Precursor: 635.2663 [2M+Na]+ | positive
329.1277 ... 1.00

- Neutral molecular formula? C16H19FN2O3
- Which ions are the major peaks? 329.1277 C16H19FN2NaO3+
- Which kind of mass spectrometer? Bruker timsTOF Pro 2
- Which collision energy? 40 eV
- CCS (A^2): 258.4
